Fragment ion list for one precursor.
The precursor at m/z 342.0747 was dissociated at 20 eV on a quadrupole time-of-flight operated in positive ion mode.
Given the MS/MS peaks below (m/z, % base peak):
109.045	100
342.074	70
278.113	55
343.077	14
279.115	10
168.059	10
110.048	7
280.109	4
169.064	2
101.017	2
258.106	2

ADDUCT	[M+H]+
NEUTRAL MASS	341.0668
PRECURSOR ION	C14H17FN3O2S2+
FRAGMENTS	168.059 C7H10N3S+, 109.045 C7H6F+
FORMULA	C14H16FN3O2S2
RDBE	8
GROUPS	aniline nitrogen, sulfonamide, benzene ring, piperazine, thiazole, aryl fluoride
SMILES	O=S(=O)(Cc1ccc(F)cc1)N1CCN(c2nccs2)CC1
NAME	1-[(4-fluorophenyl)methanesulfonyl]-4-(1,3-thiazol-2-yl)piperazine
